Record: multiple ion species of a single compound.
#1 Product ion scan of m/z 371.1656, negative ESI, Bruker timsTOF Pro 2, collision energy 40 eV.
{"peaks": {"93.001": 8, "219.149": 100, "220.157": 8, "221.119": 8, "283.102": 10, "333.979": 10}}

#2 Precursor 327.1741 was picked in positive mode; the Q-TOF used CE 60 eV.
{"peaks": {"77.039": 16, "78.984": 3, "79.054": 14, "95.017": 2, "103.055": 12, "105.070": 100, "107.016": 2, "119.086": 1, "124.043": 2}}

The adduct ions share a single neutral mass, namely 326.1674 from 371.1656 as [M+HCOO]-, 326.1668 from 327.1741 as [M+H]+.
Q: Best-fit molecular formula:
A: C16H26N2O3S
Q: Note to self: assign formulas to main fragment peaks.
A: from the [M+HCOO]- precursor, 219.149 C13H19N2O-, 93.001 C2H5O2S-
Q: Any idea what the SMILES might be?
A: Cc1ccccc1C(CC(C)C)NC(=O)NCCS(C)(=O)=O
